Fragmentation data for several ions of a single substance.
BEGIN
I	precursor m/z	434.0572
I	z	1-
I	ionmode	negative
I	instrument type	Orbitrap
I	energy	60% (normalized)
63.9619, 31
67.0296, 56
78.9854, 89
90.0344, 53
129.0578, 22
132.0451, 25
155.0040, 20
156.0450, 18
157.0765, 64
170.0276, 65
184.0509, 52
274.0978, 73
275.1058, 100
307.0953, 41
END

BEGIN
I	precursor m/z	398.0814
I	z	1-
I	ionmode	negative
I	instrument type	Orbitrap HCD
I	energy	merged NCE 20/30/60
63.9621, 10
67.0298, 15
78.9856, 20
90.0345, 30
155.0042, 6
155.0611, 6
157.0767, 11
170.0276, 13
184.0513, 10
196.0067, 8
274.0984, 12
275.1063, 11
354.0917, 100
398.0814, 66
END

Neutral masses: 399.0878 from 434.0572 as [M+Cl]-; 399.0887 from 398.0814 as [M-H]-.
formula	C19H17N3O5S
fragments	from the [M+Cl]- precursor, 274.0978 C17H12N3O-, 170.0276 C7H8NO2S-, 157.0765 C10H9N2-, 78.9854 CH3O2S-, 67.0296 C3H3N2-
smiles	c1c(NC(=O)c2ccc(Cn3cccn3)cc2)cc(C(=O)O)cc1S(C)(=O)=O
